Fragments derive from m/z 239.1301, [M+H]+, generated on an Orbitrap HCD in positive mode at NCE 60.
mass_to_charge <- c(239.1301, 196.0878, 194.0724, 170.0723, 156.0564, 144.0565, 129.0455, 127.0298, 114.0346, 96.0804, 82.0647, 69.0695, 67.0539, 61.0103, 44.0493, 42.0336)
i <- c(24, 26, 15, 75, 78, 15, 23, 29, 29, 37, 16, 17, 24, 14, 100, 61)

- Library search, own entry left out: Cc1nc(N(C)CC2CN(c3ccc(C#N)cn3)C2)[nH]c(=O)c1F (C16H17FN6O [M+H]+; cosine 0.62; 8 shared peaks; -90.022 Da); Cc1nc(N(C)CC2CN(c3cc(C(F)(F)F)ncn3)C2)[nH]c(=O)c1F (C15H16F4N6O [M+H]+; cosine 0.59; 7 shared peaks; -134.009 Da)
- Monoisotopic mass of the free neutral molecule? 238.1230
- Which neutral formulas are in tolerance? C11H15FN4O (-0.7 ppm), C14H14N4 (+4.1 ppm), C10H19FO5 (+4.9 ppm); 6 CHNOPSFCl formulas within 5 ppm
- Formula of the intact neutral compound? C11H15FN4O
- Give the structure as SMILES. Cc1nc(N2CC3CNCC3C2)[nH]c(=O)c1F
